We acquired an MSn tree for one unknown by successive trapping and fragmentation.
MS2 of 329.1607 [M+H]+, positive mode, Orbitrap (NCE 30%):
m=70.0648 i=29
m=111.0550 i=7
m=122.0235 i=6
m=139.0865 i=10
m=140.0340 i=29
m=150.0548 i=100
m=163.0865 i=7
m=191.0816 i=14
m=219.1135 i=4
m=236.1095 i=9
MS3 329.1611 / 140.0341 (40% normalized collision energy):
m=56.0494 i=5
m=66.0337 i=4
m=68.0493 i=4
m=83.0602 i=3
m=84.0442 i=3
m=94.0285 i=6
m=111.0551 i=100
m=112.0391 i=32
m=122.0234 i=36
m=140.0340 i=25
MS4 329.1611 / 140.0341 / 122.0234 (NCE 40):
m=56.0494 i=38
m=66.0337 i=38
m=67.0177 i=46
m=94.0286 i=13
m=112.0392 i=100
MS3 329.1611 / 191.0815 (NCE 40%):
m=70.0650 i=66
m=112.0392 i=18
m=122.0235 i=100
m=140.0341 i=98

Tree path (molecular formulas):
C17H21N4O3+, minus C7H10N2O gives C10H11N2O2+
Formula: C17H20N4O3
Smiles: CCOc1ncccc1C(=O)N1CCC(Oc2ccc(C)nn2)C1
